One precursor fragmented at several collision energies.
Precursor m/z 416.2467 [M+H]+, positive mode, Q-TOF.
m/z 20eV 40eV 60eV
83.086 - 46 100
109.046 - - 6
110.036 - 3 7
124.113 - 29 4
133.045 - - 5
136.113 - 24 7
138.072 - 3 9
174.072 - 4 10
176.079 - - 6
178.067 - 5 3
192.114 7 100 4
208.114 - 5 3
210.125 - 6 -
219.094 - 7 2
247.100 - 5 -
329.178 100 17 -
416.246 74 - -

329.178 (C18H22FN4O+) dominates at low energy and 83.086 (C6H11+) at high energy.
{"formula": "C22H30FN5O2", "smiles": "Cc1c(C(=O)NCC(c2cccc(F)c2)N2CCOCC2)nnn1CC1CCCC1"}
